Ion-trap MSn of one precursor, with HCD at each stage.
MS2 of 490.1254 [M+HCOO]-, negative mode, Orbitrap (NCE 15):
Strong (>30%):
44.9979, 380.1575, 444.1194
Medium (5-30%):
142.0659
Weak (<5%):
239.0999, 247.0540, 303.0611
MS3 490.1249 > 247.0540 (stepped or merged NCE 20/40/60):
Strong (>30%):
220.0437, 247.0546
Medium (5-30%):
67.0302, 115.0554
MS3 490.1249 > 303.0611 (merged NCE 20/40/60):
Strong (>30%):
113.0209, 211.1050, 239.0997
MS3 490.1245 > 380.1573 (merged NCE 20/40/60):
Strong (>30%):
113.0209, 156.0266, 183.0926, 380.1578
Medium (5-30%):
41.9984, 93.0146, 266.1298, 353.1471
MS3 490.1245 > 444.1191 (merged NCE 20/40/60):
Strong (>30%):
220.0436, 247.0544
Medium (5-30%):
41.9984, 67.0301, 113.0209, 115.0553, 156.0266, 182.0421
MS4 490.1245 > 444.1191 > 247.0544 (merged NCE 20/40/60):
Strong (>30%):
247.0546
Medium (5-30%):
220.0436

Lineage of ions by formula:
C23H22F2N3O5S- -(CH2O4S)-> C22H20F2N3O-
C23H22F2N3O5S- -(CH2O2)-> C22H20F2N3O3S- -(C10H9F2NO)-> C12H11N2O2S-
1. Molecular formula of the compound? C22H21F2N3O3S
2. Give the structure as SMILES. CC1=C(c2ccccc2)S(=O)(=O)N=C1N1CCCN(C(=O)c2cc(F)cc(F)c2)CC1
3. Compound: (3,5-DIFLUOROPHENYL)[4-(4-METHYL-1,1-DIOXIDO-5-PHENYL-3-ISOTHIAZOLYL)-1,4-DIAZEPAN-1-YL]METHANONE
